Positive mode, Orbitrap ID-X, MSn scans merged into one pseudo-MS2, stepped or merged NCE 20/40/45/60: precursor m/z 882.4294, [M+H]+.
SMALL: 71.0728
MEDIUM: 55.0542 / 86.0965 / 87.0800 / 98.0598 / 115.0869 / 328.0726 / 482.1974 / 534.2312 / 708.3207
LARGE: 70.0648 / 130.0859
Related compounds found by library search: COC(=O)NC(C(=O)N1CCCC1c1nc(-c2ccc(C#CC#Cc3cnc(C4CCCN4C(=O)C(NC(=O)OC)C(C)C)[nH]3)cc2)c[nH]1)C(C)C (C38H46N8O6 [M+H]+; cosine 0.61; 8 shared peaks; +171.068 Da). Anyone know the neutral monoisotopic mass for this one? 881.4224. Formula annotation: C49H55N9O7. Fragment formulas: 130.0859 C6H12NO2+, 86.0965 C5H12N+, 70.0648 C4H8N+. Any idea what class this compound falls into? Carboxylic acids and derivatives / Amino acids, peptides, and analogues. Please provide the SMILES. COC(=O)NC(C(=O)N1CCCC1c1ncc(-c2ccc3c(c2)OC(c2ccccc2)n2c-3cc3cc(-c4cnc(C5CCCN5C(=O)C(NC(=O)OC)C(C)C)[nH]4)ccc32)[nH]1)C(C)C. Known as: Elbasvir.
